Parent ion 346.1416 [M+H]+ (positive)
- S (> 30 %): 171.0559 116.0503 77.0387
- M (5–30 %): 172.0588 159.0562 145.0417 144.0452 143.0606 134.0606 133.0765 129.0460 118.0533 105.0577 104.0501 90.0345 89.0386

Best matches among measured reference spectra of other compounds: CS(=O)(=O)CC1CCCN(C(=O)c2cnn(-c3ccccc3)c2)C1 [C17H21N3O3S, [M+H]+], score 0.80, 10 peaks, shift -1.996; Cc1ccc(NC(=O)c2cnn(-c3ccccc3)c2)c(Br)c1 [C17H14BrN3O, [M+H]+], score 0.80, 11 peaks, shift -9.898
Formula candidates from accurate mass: C15H24FN3OS2 (-0.5 ppm), C20H18F3NO (+0.8 ppm), C18H15N7O (+1.5 ppm), C20H21F2NS (-5.7 ppm), C22H19NO3 (-6.3 ppm); 65 CHNOPSFCl formulas within 10 ppm
Which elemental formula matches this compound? C18H15N7O
Q: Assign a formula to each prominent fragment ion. 171.0559 C10H7N2O+, 143.0606 C9H7N2+, 104.0501 C7H6N+, 90.0345 C6H4N+, 77.0387 C6H5+
Diagnostic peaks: 77.0387 = phenyl
Give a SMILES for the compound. Cn1nnnc1-c1cccc(NC(=O)c2cnn(-c3ccccc3)c2)c1
Instrument: Bruker timsTOF Pro 2
Which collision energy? 60 eV
Collision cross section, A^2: 192.2
